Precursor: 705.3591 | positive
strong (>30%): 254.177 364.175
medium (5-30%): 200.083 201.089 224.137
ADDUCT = [2M+Na]+
NEUTRAL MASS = 341.1852
FORMULA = C18H23N5O2
PRECURSOR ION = C36H46N10NaO4+
FRAGMENTS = 364.175 C18H23N5NaO2+; 200.083 C11H10N3O+
NAME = 1-[5-ethyl-1-(pyridin-2-yl)-1H-pyrazole-4-carbonyl]-N-methylpiperidine-3-carboxamide
SMILES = CCc1c(C(=O)N2CCCC(C(=O)NC)C2)cnn1-c1ccccn1
INSTRUMENT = Bruker timsTOF Pro 2
COLLISION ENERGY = 60 eV
CCS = 254.3
